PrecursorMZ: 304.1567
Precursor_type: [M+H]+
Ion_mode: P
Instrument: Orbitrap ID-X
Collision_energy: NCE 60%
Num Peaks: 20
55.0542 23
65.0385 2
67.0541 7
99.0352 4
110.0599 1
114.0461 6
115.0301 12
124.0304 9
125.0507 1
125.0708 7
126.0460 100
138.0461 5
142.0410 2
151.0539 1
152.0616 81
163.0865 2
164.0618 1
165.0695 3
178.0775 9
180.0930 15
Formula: C15H18FN5O
Smiles: CCc1cnc(OC2CCN(c3ncc(F)cn3)CC2)nc1
